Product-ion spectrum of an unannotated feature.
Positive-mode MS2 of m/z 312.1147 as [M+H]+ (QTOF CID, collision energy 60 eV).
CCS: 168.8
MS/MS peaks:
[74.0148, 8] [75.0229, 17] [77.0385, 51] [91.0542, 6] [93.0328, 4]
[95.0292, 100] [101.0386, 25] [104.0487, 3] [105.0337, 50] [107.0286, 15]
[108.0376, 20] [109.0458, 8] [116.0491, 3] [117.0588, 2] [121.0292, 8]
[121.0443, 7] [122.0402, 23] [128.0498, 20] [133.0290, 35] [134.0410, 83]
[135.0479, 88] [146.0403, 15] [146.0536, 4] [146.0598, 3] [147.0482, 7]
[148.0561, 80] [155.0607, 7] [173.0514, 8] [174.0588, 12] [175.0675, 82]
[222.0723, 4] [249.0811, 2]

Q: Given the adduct [M+H]+, what is the neutral mass? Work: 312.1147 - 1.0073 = 311.1074 Da.
40 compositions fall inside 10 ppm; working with C17H14FN3O2 (+1.3 ppm; RDBE 12).
Proposed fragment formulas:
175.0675 C10H8FN2+, loss of C7H7NO2
174.0588 C10H7FN2+, loss of C7H8NO2
146.0403 C9H5FN+, loss of C8H10N2O2
133.0290 C8H5O2+, loss of C9H10FN3
128.0498 C9H6N+, loss of C8H9FN2O2
105.0337 C7H5O+, loss of C10H10FN3O; benzoyl
95.0292 C6H4F+, loss of C11H11N3O2
77.0385 C6H5+, loss of C11H10FN3O2; phenyl
75.0229 C6H3+, loss of C11H12FN3O2
Cleavage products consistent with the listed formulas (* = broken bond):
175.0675 *Cc1ccn(-c2cccc(F)c2)n1
174.0588 *Cc1ccn(-c2cccc(F)c2)n1
133.0290 *COc1ccccc1C(*)=O
95.0292 *c1cccc(F)c1
Spectrum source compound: c1cccc(OCc2ccn(-c3cccc(F)c3)n2)c1C(N)=O, C17H14FN3O2.
